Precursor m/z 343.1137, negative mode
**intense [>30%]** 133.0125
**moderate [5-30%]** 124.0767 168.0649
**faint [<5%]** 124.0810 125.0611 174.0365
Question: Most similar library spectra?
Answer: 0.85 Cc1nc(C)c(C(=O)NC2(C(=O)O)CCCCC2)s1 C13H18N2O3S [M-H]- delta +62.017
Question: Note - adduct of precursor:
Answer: [M-H]-
Question: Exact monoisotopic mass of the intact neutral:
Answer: 344.1195
Question: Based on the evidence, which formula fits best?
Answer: C18H20N2O3S
Question: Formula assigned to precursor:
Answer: C18H19N2O3S-
Question: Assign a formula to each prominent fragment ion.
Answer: 124.0767 C7H10NO-
Question: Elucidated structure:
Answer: Cc1nc(-c2ccccc2)c(C(=O)NC2CCC(C(=O)O)CC2)s1
Question: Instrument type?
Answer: Bruker timsTOF Pro 2
Question: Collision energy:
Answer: 40 eV
Question: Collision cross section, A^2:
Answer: 186.4
